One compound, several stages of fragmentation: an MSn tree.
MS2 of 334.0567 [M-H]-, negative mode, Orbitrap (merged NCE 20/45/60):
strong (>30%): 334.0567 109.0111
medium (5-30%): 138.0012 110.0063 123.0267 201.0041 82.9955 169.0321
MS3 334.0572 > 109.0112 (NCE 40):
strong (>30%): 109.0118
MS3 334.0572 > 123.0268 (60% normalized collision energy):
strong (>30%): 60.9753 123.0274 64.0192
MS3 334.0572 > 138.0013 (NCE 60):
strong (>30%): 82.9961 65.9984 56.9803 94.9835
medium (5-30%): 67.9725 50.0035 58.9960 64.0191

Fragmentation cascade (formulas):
C16H16NO3S2- -(C10H11NO3S)-> C6H5S-
C16H16NO3S2- -(C9H9NO3S)-> C7H7S-
C16H16NO3S2- -(C10H12O2S)-> C6H4NOS-
{"formula": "C16H17NO3S2", "smiles": "O(CC)C(=O)c1sc(NC(=O)CSc2ccccc2)cc1C"}
